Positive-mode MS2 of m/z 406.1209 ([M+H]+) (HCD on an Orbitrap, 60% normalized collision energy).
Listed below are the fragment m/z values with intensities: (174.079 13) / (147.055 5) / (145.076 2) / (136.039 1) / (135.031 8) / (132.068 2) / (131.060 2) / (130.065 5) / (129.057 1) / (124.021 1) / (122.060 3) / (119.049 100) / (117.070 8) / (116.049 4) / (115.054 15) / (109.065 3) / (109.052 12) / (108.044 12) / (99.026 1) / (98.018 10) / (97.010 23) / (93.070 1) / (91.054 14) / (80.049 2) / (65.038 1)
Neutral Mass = 405.1147
Precursor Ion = C22H20N3O3S+
Fragments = 174.079 C10H10N2O+; 135.031 C7H5NO2+; 119.049 C8H7O+; 109.052 C6H7NO+; 108.044 C6H6NO+; 98.018 C5H6S+; 97.010 C5H5S+; 91.054 C7H7+
Formula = C22H19N3O3S
Rdbe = 15
Groups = amide; benzene ring; thiophene
Name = N-(4-{[5-(2-METHYLPHENYL)-1,3,4-OXADIAZOL-2-YL]METHOXY}PHENYL)-2-(THIOPHEN-2-YL)ACETAMIDE
Smiles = Cc1ccccc1-c1nnc(COc2ccc(NC(=O)Cc3cccs3)cc2)o1
